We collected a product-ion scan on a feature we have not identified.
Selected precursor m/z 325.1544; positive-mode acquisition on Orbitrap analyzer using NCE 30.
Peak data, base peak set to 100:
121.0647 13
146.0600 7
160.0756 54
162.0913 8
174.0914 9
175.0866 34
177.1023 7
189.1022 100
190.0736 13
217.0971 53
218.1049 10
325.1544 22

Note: [M+H]+ assumed; M = 325.1544 - 1.0073 = 324.1471 Da.
Formula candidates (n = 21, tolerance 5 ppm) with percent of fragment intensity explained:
C19H20N2O3 -0.8 ppm, 100%
C13H21N6O2P +2.4 ppm, 100%
C12H17FN8O2 +3.9 ppm, 100%
Coverage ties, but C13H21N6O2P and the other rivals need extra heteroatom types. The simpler C19H20N2O3 is right (-0.8 ppm; RDBE 11).
Fragment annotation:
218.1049 C12H14N2O2+, loss of C7H7O
217.0971 C12H13N2O2+, loss of C7H8O
190.0736 C10H10N2O2+, loss of C9H11O
189.1022 C11H13N2O+, loss of C8H8O2
175.0866 C10H11N2O+, loss of C9H10O2
160.0756 C10H10NO+, loss of C9H11NO2
121.0647 C8H9O+, loss of C11H12N2O2
Substructure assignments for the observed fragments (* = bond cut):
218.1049 *CC(=O)NN=C1CCOc2c(C)cccc21
217.0971 *CC(=O)NN=C1CCOc2c(C)cccc21
190.0736 *C(*)=NNC(=O)COc1ccc(C)cc1
175.0866 *NN=C1CCOc2c(C)cccc21
Correct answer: c1cc(OCC(=O)NN=C2CCOc3c(C)cccc32)ccc1C with formula C19H20N2O3
